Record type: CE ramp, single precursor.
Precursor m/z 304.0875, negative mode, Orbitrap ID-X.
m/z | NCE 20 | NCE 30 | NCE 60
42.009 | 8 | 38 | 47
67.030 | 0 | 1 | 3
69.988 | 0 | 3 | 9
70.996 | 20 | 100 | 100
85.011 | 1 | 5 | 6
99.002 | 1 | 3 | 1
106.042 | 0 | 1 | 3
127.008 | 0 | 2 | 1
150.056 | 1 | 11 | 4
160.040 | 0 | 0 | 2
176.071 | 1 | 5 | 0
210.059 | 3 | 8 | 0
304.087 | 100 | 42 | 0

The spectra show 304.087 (C13H14N5O2S-) as the strongest signal at low energy, with 70.996 (C3H3S-) taking its place at high energy.
Precursor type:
[M-H]-
Assign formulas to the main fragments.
150.056 C8H8NO2-; 70.996 C3H3S-
From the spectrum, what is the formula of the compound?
C13H15N5O2S
Candidate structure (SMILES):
COc1ccc(C(=O)N2CCSCC2c2nn[nH]n2)cc1
